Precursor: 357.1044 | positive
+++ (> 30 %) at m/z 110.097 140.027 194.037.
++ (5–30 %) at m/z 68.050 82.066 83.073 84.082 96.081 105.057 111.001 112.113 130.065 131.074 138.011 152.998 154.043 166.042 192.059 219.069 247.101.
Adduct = [M+H]+
Formula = C16H21ClN2O3S
Fragments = 194.037 C10H9ClNO+, 140.027 C7H7ClN+, 110.097 C7H12N+
Rdbe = 7
Smiles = CS(=O)(=O)C1CCCN(C2CCN(c3cccc(Cl)c3)C2=O)C1
Name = 1-(3-chlorophenyl)-3-(3-methanesulfonylpiperidin-1-yl)pyrrolidin-2-one
Instrument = Bruker timsTOF Pro 2
Collision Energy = 60 eV
Ccs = 184.6
